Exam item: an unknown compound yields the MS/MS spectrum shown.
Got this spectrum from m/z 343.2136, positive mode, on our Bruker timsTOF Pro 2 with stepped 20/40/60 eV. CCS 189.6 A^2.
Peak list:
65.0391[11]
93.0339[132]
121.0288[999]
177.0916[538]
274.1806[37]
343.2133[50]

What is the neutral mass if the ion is [M+H]+? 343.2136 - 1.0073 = 342.2063 Da.
Q: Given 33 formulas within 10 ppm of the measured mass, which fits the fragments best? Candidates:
C12H26N10S +0.2 ppm, 100%
C16H27FN4O3 -1.2 ppm, 100%
C19H26N4O2 +2.2 ppm, 100%
C14H27ClN8 +4.7 ppm, 100%
C19H26N4O2 and C12H26N10S tie on the fragments. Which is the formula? C19H26N4O2 (+2.2 ppm, RDBE 9).
Annotated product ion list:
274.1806 C17H24NO2+, loss of C2H3N3
177.0916 C11H13O2+, loss of C8H14N4
121.0288 C7H5O2+, loss of C12H22N4
93.0339 C6H5O+, loss of C13H22N4O
Pretty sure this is 1-[4-(butan-2-yloxy)benzoyl]-3-[(1H-1,2,3-triazol-1-yl)methyl]piperidine, C19H26N4O2, SMILES CCC(C)Oc1ccc(C(=O)N2CCCC(Cn3ccnn3)C2)cc1.
